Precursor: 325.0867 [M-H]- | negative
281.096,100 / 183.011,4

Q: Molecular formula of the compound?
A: C14H18N2O5S
Q: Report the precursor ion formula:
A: C14H17N2O5S-
Q: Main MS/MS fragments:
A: 281.096 C13H17N2O3S-
Q: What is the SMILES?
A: O=C(O)c1csc(C2CCN(C(=O)OC3CCOC3)CC2)n1
Q: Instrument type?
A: Bruker timsTOF Pro 2
Q: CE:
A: stepped 20/40/60 eV
Q: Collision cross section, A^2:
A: 207.7
